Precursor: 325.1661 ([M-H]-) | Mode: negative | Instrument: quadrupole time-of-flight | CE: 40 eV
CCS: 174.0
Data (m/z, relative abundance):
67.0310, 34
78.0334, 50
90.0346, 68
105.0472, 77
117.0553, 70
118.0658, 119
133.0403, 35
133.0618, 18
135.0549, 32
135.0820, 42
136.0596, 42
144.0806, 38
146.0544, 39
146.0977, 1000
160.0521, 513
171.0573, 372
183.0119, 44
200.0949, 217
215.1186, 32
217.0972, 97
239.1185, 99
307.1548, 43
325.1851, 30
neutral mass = 326.1743
precursor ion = C18H21N4O2-
fragments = 171.0573 C10H7N2O-; 160.0521 C8H6N3O-; 146.0977 C10H12N-
formula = C18H22N4O2
rdbe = 10
groups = amide, alcohol, pyridine, pyrazole
smiles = O=C(NC1CC(O)C1n1cccn1)C1(c2cccnc2)CCCC1
